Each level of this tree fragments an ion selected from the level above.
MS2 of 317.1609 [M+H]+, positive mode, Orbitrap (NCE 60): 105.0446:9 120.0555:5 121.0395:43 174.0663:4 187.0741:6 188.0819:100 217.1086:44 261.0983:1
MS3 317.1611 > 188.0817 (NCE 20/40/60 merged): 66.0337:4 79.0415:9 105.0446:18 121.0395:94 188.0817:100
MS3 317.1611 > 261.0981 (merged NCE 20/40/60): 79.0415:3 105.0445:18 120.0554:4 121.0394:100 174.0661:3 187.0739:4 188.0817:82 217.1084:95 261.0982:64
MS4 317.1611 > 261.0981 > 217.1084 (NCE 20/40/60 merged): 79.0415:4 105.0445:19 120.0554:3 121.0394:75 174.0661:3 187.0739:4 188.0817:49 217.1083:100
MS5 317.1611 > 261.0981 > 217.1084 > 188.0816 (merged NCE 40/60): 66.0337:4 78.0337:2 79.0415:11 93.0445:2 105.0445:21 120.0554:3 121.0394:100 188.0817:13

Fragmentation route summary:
C16H21N4O3+ -(C6H11NO2)-> C10H10N3O+
C16H21N4O3+ -(C4H8)-> C12H13N4O3+ -(CO2)-> C11H13N4O+ -(CH3N)-> C10H10N3O+
1. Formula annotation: C16H20N4O3
2. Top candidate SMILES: o1nc(-c2ccncc2)nc1CC1CN(C(=O)OC(C)(C)C)C1
